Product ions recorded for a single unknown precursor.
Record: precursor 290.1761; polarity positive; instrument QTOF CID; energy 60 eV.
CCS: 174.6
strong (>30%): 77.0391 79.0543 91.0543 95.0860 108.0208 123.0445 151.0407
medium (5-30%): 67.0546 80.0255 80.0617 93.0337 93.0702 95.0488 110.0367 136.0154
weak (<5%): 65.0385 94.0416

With [M+H]+ as the ion type, we get M = 290.1761 - 1.0073 = 289.1688.
12 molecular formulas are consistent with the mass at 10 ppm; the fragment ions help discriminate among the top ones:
C17H23NO3 +3.6 ppm, 100%
C11H24N5O2P +7.1 ppm, 87%
C10H20FN7O2 +8.9 ppm, 87%
C17H23NO3 explains the most fragment signal, so it is taken as the formula (+3.6 ppm, 7 rings plus double bonds).
Sub-formulas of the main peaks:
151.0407 C8H7O3+, loss of C9H17N
123.0445 C7H7O2+, loss of C10H17NO
95.0860 C7H11+, loss of C10H13NO3
93.0702 C7H9+, loss of C10H15NO3
91.0543 C7H7+, loss of C10H17NO3
79.0543 C6H7+, loss of C11H17NO3
77.0391 C6H5+, loss of C11H19NO3; phenyl
Putative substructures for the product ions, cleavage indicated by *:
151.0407 *Oc1ccc(C(*)=O)cc1OC
123.0445 *Oc1ccc(*)cc1OC
95.0860 *C(C1CC1)C1CC1
93.0702 *C(C1CC1)C1CC1
Taken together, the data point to N-(dicyclopropylmethyl)-4-ethoxy-3-methoxybenzamide (C17H23NO3; O(C)c1cc(C(=O)NC(C2CC2)C2CC2)ccc1OCC).
